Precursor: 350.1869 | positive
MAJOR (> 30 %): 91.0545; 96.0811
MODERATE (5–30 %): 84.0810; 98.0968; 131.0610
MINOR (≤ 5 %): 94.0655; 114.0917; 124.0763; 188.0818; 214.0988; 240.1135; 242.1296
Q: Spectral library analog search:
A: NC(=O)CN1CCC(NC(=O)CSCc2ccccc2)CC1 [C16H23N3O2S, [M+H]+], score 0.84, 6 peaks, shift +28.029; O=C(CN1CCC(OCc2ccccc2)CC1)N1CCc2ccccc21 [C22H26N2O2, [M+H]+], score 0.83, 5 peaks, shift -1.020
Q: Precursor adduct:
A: [M+H]+
Q: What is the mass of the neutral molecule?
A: 349.1790
Q: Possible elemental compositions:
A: C21H23N3O2 (+1.7 ppm), C9H26F2N7O3P (-1.9 ppm), C18H27ClF3N (+3.5 ppm), C18H24F5N (-9.4 ppm); 41 CHNOPSFCl formulas within 10 ppm
Q: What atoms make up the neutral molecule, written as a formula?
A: C21H23N3O2
Q: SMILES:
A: N#Cc1ccccc1NC(=O)CN1CCC(OCc2ccccc2)CC1
Q: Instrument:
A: Bruker timsTOF Pro 2
Q: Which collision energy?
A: 40 eV
Q: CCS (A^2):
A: 192.3
